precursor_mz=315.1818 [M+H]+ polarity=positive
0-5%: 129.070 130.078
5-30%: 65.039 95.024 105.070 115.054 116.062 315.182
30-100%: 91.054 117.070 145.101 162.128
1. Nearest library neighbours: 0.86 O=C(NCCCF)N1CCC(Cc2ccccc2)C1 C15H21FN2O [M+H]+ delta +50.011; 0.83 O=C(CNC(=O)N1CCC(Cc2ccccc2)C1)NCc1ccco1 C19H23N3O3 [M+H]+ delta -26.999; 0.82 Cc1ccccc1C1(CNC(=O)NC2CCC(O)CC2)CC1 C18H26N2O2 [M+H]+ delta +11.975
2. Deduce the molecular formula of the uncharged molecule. C17H22N4O2
3. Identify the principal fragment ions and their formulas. 162.128 C11H16N+, 145.101 C11H13+, 117.070 C9H9+, 115.054 C9H7+, 91.054 C7H7+
4. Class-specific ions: 91.054 = benzyl/tropylium
5. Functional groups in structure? methoxy; urea; benzene ring; pyrrolidine; pyrazole
6. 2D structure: COc1nn(C)cc1NC(=O)N1CCC(Cc2ccccc2)C1
7. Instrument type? Orbitrap ID-X, MSn scans merged into one pseudo-MS2
8. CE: stepped or merged NCE 20/30/40/60
